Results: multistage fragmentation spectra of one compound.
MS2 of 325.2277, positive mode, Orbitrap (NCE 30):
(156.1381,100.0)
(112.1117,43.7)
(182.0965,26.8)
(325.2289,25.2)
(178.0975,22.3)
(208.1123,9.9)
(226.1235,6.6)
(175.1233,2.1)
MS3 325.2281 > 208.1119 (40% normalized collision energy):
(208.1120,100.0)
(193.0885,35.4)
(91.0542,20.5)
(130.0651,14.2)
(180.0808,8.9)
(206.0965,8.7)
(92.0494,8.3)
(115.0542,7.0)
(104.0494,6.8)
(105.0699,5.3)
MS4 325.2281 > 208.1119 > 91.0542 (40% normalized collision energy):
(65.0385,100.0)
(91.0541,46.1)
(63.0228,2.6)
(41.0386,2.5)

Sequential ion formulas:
C21H29N2O+ -(C6H15NO)-> C15H14N+ -(C8H7N)-> C7H7+
Q: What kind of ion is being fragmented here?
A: [M+H]+
Q: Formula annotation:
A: C21H28N2O
Q: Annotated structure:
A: OC(CN1CCCCCC1)CN(c1ccccc1)c1ccccc1
